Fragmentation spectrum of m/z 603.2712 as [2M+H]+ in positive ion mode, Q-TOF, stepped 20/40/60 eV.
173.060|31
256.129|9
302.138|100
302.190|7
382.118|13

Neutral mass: 301.1314
What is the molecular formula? C17H19NO4
Which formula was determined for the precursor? C34H39N2O8+
Note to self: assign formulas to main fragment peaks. 302.138 C17H20NO4+; 173.060 C11H9O2+
Report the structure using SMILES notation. Cc1c(C(=O)N2CCC(C)(C(=O)O)C2)oc2c(C)cccc12
Compound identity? 1-(3,7-dimethyl-1-benzofuran-2-carbonyl)-3-methylpyrrolidine-3-carboxylic acid
